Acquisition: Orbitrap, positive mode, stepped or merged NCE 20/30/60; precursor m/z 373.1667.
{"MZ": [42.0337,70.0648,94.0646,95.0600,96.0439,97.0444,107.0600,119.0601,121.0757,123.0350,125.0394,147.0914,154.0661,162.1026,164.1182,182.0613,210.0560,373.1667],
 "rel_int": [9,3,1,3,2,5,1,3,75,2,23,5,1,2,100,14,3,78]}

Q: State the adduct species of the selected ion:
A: [M+H]+
Q: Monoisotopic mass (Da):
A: 372.1598
Q: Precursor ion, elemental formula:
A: C19H22FN4O3+
Q: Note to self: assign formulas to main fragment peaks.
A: 182.0613 C9H9FNO2+, 164.1182 C9H14N3+, 147.0914 C9H11N2+, 125.0394 C7H6FO+, 121.0757 C7H9N2+, 97.0444 C6H6F+, 42.0337 C2H4N+
Q: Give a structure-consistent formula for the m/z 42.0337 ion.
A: C2H4N+
Q: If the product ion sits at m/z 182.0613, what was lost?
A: C10H13N3O
Q: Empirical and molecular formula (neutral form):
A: C19H21FN4O3
Q: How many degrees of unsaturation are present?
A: 11
Q: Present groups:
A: amide, benzene ring, pyridine, piperazine, aryl fluoride
Q: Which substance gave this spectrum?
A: 2-(4-FLUOROPHENOXY)-N-{2-OXO-2-[4-(PYRIDIN-2-YL)PIPERAZIN-1-YL]ETHYL}ACETAMIDE
Q: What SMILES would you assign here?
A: O=C(COc1ccc(F)cc1)NCC(=O)N1CCN(c2ccccn2)CC1
